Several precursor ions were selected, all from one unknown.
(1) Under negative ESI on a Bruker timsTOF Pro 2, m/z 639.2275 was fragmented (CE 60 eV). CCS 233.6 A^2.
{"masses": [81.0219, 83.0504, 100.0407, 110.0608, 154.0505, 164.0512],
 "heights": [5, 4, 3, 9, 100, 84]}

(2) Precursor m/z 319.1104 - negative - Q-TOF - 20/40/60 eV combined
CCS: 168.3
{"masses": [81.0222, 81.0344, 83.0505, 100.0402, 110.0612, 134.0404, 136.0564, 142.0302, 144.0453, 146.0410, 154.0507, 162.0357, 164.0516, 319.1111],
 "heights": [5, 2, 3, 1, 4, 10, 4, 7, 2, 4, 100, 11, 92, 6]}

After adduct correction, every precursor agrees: 320.1174 from 639.2275 as [2M-H]-; 320.1177 from 319.1104 as [M-H]-.
FORMULA: C16H17FN2O4
FRAGMENTS: from the [2M-H]- precursor, 164.0512 C9H7FNO-; 154.0505 C7H8NO3-; 110.0608 C6H8NO-; 83.0504 C5H7O-
SMILES: O=C(CCN1C(=O)CCc2cc(F)ccc21)NC1(C(=O)O)CC1
NAME: 1-[3-(6-fluoro-2-oxo-1,2,3,4-tetrahydroquinolin-1-yl)propanamido]cyclopropane-1-carboxylic acid
